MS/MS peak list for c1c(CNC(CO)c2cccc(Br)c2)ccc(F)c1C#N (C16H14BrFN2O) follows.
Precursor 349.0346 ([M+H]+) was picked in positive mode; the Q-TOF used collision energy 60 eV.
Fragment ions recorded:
91.0548; 100 [C7H7+] | 102.0471; 7 | 107.0298; 14 [C7H4F+] | 114.0343; 20 [C8H4N+] | 120.0575; 43 [C8H8O+] |
134.0403; 34 [C8H5FN+] | 135.0479; 8 [C8H6FN+] | 151.0671; 12 [C8H8FN2+]
